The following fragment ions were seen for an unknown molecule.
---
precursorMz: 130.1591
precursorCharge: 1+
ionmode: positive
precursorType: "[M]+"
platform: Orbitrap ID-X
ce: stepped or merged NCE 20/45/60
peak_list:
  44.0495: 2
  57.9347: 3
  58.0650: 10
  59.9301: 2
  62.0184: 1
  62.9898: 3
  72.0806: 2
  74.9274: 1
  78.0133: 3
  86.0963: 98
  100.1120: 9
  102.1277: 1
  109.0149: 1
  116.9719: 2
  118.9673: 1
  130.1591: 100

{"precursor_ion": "C8H20N+", "fragments": "100.1120 C6H14N+; 86.0963 C5H12N+", "formula": "C8H20N+", "name": "Tetraethylammonium", "smiles": "CC[N+](CC)(CC)CC", "reported_from": "Allium sativum"}
